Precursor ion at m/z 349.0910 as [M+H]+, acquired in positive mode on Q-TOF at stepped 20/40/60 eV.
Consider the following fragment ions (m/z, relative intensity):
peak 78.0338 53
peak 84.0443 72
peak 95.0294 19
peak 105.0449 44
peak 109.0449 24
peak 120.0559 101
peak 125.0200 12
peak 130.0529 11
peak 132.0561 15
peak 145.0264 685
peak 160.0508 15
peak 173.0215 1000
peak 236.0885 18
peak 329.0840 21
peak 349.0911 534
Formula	C16H11F3N4O2
Smiles	O=C(NCc1nc(-c2ccccn2)no1)c1cccc(C(F)(F)F)c1
Name	N-{[3-(pyridin-2-yl)-1,2,4-oxadiazol-5-yl]methyl}-3-(trifluoromethyl)benzamide
